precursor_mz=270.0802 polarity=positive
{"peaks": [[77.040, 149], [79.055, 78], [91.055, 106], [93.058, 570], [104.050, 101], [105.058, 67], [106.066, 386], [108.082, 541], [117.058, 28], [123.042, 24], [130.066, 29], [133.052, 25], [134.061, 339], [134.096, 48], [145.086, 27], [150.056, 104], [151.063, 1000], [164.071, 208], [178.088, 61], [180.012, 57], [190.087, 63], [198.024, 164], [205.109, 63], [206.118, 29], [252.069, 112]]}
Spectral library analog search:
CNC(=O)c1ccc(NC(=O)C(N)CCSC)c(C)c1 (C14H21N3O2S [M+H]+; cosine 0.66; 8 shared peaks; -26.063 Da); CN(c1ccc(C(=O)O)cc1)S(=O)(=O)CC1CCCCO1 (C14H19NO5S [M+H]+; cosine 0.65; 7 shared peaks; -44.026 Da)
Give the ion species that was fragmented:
[M+H]+
Formula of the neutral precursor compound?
C12H15NO4S
Ion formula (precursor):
C12H16NO4S+
Assign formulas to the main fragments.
252.069 C12H14NO3S+, 198.024 C8H8NO3S+, 151.063 C8H9NO2+, 134.061 C8H8NO+, 108.082 C7H10N+, 106.066 C7H8N+, 93.058 C6H7N+, 77.040 C6H5+
Identify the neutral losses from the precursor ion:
H2O (water) to 252.069
Hallmark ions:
77.040 = phenyl
Suggested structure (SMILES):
C=CCCS(=O)(=O)Nc1cc(C)cc(C(=O)O)c1
Which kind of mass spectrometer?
Bruker timsTOF Pro 2
Energy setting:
stepped 20/40/60 eV
CCS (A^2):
158.1
